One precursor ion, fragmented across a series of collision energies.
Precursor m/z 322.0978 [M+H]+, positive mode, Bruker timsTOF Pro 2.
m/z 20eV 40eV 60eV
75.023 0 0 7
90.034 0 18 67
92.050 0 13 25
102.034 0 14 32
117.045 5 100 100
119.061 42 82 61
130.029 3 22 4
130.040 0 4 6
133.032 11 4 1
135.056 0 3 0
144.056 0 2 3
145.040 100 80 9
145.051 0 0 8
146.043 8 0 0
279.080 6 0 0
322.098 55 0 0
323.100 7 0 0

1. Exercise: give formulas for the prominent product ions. 133.032 C5H9O2S+, 102.034 C7H4N+, 92.050 C6H6N+, 90.034 C6H4N+
2. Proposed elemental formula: C13H15N5O3S
3. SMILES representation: CC1(NC(=O)c2cccc(-n3cnnn3)c2)CCS(=O)(=O)C1
4. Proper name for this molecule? N-(3-methyl-1,1-dioxo-1lambda6-thiolan-3-yl)-3-(1H-1,2,3,4-tetrazol-1-yl)benzamide
